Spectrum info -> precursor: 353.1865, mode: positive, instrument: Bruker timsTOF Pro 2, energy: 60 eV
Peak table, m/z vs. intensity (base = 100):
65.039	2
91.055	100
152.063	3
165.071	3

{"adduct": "[M+H]+", "formula": "C21H24N2O3", "groups": "alcohol, methoxy, urea, benzene ring", "smiles": "COc1ccccc1C(NC(=O)N1CC(O)(C2CC2)C1)c1ccccc1"}
